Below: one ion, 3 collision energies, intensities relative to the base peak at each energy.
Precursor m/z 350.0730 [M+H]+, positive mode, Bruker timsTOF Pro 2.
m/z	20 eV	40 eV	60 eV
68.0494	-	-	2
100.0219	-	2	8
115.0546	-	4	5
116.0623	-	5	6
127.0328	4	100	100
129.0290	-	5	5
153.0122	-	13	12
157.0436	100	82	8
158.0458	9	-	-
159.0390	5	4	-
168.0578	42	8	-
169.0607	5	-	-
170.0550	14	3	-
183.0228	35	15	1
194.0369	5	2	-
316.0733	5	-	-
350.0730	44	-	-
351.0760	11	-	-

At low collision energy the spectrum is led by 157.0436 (C6H9N2OS+); at high energy, 127.0328 (C5H7N2S+) takes over.
Fragment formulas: 168.0578 C9H11ClN+; 157.0436 C6H9N2OS+; 153.0122 C6H5N2OS+; 127.0328 C5H7N2S+. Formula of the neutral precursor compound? C16H16ClN3O2S. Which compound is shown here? 3-[1-(3-chlorophenyl)cyclopropyl]-1-{4H,6H,7H-pyrano[4,3-d][1,3]thiazol-2-yl}urea. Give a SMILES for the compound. O=C(Nc1nc2c(s1)COCC2)NC1(c2cccc(Cl)c2)CC1.
